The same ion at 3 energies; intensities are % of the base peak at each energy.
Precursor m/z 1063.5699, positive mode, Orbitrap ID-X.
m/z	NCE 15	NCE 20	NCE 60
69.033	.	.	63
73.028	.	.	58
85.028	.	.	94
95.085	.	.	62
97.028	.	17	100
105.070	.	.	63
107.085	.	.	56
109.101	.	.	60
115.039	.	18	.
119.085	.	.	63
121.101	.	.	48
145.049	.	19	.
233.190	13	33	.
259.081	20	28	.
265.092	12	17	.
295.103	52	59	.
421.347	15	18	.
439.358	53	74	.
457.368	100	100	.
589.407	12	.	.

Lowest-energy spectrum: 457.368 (C30H49O3+) on top. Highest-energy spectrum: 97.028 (C5H5O2+) on top.
{"adduct": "[M+H]+", "formula": "C52H86O22", "smiles": "CC1(C)CCC23COC4(CCC5C6(C)CCC(OC7OCC(OC8OC(CO)C(O)C(O)C8OC8OCC(O)C(O)C8O)C(O)C7OC7OC(CO)C(O)C(O)C7O)C(C)(CO)C6CCC5(C)C4(C)CC2O)C3C1", "name": "desglucoanagalloside B"}
